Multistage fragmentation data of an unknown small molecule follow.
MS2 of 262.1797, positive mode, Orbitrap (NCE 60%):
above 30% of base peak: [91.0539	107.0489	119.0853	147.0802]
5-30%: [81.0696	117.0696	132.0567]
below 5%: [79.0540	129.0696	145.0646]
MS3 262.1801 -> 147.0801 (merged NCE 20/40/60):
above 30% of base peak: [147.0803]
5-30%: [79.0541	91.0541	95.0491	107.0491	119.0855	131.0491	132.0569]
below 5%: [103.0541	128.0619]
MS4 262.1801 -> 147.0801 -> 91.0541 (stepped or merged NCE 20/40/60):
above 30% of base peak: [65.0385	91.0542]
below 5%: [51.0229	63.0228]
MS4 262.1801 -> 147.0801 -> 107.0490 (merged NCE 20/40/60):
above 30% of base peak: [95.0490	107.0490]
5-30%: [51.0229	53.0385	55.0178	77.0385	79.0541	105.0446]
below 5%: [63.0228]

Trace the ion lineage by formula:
C16H24NO2+ -(C6H13NO)-> C10H11O+ -(C3H4O)-> C7H7+
C16H24NO2+ -(C6H13NO)-> C10H11O+ -(C3H4)-> C7H7O+
Question: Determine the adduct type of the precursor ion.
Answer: [M+H]+
Question: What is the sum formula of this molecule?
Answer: C16H23NO2
Question: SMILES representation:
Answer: Oc1ccc2c(c1)C(NC1CCC(O)CC1)CCC2
